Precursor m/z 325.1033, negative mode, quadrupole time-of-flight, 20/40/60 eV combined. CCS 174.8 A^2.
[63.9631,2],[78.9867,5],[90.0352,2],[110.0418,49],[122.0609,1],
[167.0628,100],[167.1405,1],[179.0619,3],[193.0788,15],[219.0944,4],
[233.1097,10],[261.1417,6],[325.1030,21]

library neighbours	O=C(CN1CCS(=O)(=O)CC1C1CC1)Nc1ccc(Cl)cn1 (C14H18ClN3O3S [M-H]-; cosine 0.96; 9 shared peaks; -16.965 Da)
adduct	[M-H]-
candidate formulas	C15H19FN2O3S (+1.6 ppm), C16H20FO4P (+6.9 ppm), C12H23FN2O3S2 (-8.7 ppm); 64 CHNOPSFCl formulas within 10 ppm
formula	C15H19FN2O3S
neutral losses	O2S (sulfur dioxide) to 261.1417
smiles	O=C(CN1CCS(=O)(=O)CC1C1CC1)Nc1cccc(F)c1
